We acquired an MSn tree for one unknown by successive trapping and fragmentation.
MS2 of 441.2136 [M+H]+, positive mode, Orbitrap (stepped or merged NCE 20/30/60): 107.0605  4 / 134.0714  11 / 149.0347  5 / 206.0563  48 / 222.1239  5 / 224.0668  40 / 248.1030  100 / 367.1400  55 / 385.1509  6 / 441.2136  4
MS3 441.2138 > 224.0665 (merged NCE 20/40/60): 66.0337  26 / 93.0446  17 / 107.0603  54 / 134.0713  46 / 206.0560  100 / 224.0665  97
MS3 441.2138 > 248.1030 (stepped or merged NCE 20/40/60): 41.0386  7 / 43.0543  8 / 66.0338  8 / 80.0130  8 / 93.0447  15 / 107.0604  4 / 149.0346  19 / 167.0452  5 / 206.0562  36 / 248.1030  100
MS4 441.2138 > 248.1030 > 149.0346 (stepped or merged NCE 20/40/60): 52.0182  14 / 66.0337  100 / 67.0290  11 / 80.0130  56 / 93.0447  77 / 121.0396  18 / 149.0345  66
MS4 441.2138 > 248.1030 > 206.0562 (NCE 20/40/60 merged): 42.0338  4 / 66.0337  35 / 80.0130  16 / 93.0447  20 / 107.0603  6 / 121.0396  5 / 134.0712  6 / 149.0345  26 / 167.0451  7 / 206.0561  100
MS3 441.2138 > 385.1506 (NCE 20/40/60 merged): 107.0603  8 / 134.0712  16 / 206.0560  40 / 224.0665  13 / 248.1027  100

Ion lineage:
C23H29N4O5+ -(C11H15NO2)-> C12H14N3O3+ -(C3H6)-> C9H8N3O3+
C23H29N4O5+ -(C4H8)-> C19H21N4O5+
FORMULA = C23H28N4O5
SMILES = CCCCOC(=O)c1ccc(NC(=O)c2cc3c(=O)n(C)c(=O)n(C)c3n2CCC)cc1
